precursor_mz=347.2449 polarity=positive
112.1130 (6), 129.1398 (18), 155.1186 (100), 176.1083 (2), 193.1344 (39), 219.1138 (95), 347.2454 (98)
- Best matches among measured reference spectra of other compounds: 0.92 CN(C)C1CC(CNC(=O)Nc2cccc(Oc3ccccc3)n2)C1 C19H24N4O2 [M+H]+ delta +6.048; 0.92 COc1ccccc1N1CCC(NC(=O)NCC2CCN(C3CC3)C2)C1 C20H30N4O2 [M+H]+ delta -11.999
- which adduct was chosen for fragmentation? [M+H]+
- Monoisotopic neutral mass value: 346.2369
- Formulas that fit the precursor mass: C19H30N4O2 (+2.2 ppm), C16H34N4O2S (-7.6 ppm), C14H28F2N8 (-8.3 ppm), C17H29F3N4 (+9.2 ppm), C19H35FO2S (+9.9 ppm); 18 CHNOPSFCl formulas within 10 ppm
- Predicted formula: C19H30N4O2
- Proposed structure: CCN1CCCC(NC(=O)NC2CCN(c3ccccc3OC)C2)C1
- Instrument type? Bruker timsTOF Pro 2
- Collision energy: 20 eV
- CCS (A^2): 189.5
